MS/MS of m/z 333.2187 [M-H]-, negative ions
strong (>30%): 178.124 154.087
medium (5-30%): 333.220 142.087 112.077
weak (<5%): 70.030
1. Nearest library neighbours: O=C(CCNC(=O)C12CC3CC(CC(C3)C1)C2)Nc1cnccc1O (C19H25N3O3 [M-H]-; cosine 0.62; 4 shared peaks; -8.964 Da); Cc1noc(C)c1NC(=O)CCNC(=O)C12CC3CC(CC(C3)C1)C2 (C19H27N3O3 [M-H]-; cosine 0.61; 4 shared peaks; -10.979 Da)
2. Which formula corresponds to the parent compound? C19H30N2O3
3. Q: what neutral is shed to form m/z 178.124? C8H13NO2
4. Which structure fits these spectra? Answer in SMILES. O=C(CCNC(=O)C12CC3CC(CC(C3)C1)C2)NCC1CCOC1
5. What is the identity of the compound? 3-[(adamantan-1-yl)formamido]-N-[(oxolan-3-yl)methyl]propanamide
6. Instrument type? Bruker timsTOF Pro 2
7. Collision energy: 40 eV
8. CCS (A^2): 187.8
